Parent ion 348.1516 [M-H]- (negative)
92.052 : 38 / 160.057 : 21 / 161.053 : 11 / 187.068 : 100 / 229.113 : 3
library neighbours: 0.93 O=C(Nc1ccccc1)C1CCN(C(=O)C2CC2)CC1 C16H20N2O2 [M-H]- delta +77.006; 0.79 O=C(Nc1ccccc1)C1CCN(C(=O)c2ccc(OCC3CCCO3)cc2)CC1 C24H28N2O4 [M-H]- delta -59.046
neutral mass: 349.1590
formula: C21H20FN3O
fragments: 229.113 C14H14FN2-, 187.068 C11H8FN2-, 161.053 C9H6FN2-, 160.057 C10H7FN-
groups: amide; benzene ring; pyridine; piperidine; aryl fluoride
smiles: O=C(Nc1ccccc1)C1CCCN(c2ccc3ccc(F)cc3n2)C1
instrument: Bruker timsTOF Pro 2
collision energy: 40 eV
ccs: 189.2
